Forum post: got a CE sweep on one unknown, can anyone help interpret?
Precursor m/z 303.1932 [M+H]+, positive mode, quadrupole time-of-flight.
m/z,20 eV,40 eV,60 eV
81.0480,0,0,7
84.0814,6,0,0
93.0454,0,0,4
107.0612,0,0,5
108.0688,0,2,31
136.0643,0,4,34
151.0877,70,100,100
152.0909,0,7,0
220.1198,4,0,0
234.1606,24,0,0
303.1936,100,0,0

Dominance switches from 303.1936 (C15H23N6O+) to 151.0877 (C8H11N2O+) across the collision energy range.
- Neutral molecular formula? C15H22N6O
- Structure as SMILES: c1(C(C)C)cc(C(=O)N2CCCCC2c2nc[nH]n2)nn1C
